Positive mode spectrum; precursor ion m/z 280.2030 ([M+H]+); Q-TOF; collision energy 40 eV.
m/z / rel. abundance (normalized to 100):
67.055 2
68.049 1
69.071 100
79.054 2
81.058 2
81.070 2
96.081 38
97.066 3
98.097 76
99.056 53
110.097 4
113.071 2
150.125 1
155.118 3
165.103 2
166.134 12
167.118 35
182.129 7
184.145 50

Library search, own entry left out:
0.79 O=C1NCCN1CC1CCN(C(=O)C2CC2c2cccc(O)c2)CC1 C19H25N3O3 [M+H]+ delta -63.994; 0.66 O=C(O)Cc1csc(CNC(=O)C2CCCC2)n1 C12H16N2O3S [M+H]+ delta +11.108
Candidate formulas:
C13H30NO3P (-2.2 ppm), C15H25N3O2 (+3.7 ppm), C10H26ClN7 (+6.8 ppm); 9 CHNOPSFCl formulas within 10 ppm
Predicted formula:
C15H25N3O2
Structure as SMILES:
CC1(C(=O)N2CCC(CN3CCNC3=O)CC2)CCC1
